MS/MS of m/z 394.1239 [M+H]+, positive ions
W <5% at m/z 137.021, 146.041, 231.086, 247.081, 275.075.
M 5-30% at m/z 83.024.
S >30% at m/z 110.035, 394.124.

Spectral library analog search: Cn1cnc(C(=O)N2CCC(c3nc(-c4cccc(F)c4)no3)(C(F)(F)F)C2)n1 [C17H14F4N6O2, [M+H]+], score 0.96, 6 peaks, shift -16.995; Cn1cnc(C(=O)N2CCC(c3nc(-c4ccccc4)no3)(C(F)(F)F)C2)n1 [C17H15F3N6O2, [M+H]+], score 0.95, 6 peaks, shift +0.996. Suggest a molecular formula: C16H14F3N7O2. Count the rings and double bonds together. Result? 12. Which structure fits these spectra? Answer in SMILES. Cn1cnc(C(=O)N2CCC(c3nc(-c4ccccn4)no3)(C(F)(F)F)C2)n1. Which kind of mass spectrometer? Bruker timsTOF Pro 2. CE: 20/40/60 eV combined. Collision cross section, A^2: 177.2.
